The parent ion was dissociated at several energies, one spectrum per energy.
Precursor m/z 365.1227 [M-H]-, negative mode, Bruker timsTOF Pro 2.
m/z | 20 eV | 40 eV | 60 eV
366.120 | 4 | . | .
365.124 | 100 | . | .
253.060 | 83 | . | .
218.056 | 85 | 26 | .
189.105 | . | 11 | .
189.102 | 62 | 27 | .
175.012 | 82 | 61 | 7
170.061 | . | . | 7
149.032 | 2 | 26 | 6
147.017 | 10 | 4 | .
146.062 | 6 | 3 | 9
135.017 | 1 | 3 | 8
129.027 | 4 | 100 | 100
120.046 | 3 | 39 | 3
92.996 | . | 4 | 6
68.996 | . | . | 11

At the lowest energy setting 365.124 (C17H16F3N4O2-) is the base peak; at the highest, 129.027 (C5H3F2N2-) is.
{"fragments": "218.056 C8H7F3N3O-; 189.102 C11H13N2O-; 175.012 C6H2F3N2O-; 149.032 C5H4F3N2-; 129.027 C5H3F2N2-; 120.046 C7H6NO-; 68.996 CF3-", "formula": "C17H17F3N4O2", "smiles": "O=C(Cn1ccc(C(F)(F)F)n1)N1CCN(C(=O)c2ccccc2)CC1"}
